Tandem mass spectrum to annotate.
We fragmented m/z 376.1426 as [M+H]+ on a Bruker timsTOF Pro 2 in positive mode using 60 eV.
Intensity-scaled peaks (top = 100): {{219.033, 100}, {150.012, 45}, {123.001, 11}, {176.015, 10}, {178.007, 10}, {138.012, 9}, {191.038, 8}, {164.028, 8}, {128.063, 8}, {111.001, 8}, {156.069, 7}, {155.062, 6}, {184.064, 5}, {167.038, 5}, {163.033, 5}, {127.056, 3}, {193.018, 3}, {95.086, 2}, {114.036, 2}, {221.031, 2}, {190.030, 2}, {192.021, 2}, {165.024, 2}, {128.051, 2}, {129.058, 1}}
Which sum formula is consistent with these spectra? C19H22ClN3O3. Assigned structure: C(CC(=O)O)C1CCCN(C(=O)c2cn(-c3ccc(Cl)cc3)nc2C)C1.
